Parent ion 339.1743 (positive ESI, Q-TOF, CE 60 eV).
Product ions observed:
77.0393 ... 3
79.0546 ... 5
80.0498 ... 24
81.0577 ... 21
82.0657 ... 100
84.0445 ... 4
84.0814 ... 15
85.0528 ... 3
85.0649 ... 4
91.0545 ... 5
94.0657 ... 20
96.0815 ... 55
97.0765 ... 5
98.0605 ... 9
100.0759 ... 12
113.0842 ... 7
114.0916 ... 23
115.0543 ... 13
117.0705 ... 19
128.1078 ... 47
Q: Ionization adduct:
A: [M+H]+
Q: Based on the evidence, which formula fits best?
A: C17H26N2O3S
Q: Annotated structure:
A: COC1CC(CN(C)S(=O)(=O)c2ccc3c(c2)CCC3)N(C)C1
